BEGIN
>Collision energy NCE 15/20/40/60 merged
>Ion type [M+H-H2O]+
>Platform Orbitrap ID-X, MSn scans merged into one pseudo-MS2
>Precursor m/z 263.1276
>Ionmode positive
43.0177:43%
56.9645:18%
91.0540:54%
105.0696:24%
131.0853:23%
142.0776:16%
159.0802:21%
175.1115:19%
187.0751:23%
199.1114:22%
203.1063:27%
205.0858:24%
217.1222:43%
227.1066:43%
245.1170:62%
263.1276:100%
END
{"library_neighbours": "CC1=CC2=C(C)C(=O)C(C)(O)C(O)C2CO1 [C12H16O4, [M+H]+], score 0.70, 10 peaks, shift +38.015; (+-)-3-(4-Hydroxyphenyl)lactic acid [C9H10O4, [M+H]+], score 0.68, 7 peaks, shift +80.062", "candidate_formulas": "C15H20O5 (-0.7 ppm), C8H17FN6O4 (+4.8 ppm), C8H17F5N4O (-4.9 ppm); 12 CHNOPSFCl formulas within 5 ppm", "formula": "C15H20O5", "class": "Prenol lipids", "np_class": "Terpenoids; Sesquiterpenoids; Arteminisin", "name": "Artemisitene", "smiles": "C=C1C(=O)OC2OC3(C)CCC4C(C)CCC1C24OO3"}
